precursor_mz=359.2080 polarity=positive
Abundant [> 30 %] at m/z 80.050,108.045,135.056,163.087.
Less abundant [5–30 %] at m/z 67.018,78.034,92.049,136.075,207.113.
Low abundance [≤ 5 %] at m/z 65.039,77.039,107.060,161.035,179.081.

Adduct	[M+H]+
Candidate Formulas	C11H28ClFN8O2 (-0.2 ppm), C19H26N4O3 (+0.7 ppm), C17H28F2N4S (+1.3 ppm), C12H31N4O6P (+7.3 ppm), C14H24F2N8O (-9.5 ppm); 44 CHNOPSFCl formulas within 10 ppm
Formula	C19H26N4O3
Smiles	CCOc1ncccc1CNC(=O)c1nn(CC)c2c1CC(C)OC2C
Instrument	Bruker timsTOF Pro 2
Collision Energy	60 eV
Ccs	189.2
